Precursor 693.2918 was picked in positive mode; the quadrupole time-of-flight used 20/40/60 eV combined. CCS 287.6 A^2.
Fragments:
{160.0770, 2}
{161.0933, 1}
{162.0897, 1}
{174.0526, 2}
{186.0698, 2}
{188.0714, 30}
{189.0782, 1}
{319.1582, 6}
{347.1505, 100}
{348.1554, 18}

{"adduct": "[2M+H]+", "formula": "C20H18N4O2", "fragments": "347.1505 C20H19N4O2+, 319.1582 C19H19N4O+, 188.0714 C11H10NO2+", "groups": "amide, lactam, benzene ring, pyrazole", "smiles": "CC1(C)C(=O)Nc2ccc(C(=O)Nc3ccc(-c4cc[nH]n4)cc3)cc21"}
